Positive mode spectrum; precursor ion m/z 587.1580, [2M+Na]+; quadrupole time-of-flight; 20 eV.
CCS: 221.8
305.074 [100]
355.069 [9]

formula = C10H16F2N2O3S
